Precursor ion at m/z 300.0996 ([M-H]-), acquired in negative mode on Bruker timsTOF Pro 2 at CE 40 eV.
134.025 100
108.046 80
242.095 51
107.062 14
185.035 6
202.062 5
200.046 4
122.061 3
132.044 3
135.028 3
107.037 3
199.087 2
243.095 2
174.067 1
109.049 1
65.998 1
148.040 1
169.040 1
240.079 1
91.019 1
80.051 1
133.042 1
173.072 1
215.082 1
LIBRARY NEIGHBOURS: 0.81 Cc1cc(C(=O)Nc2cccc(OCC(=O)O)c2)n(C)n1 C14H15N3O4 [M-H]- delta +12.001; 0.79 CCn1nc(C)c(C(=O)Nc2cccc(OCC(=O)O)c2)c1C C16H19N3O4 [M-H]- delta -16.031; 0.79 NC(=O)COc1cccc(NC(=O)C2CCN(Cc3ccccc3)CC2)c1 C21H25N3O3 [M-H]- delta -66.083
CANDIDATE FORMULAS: C15H15N3O4 (+2.1 ppm), C11H22F2NO2PS (-2.7 ppm), C9H17F2N3O6 (-5.5 ppm); 39 CHNOPSFCl formulas within 10 ppm
FORMULA: C15H15N3O4
FRAGMENTS: 242.095 C13H12N3O2-, 202.062 C10H8N3O2-, 200.046 C10H6N3O2-, 185.035 C10H5N2O2-, 134.025 C7H4NO2-, 122.061 C7H8NO-, 108.046 C6H6NO-, 107.062 C6H7N2-
SMILES: O=C(O)COc1cccc(NC(=O)c2cnn(C3CC3)c2)c1
NAME: 2-[3-(1-cyclopropyl-1H-pyrazole-4-amido)phenoxy]acetic acid
